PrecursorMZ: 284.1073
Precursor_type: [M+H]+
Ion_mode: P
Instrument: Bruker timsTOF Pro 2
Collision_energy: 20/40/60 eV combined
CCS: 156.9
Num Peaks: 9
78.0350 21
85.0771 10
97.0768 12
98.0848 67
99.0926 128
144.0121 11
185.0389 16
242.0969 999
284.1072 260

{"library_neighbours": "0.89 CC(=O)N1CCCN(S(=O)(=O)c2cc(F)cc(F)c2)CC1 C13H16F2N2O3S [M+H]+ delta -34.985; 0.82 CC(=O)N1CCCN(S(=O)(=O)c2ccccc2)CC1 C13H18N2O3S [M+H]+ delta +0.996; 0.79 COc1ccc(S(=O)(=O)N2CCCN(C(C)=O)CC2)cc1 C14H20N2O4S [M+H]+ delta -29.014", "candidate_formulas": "C20H13NO (+1.1 ppm), C17H14FNO2 (-2.9 ppm), C12H17N3O3S (+3.4 ppm); 30 CHNOPSFCl formulas within 10 ppm", "formula": "C12H17N3O3S", "smiles": "CC(=O)N1CCCN(S(=O)(=O)c2cccnc2)CC1"}
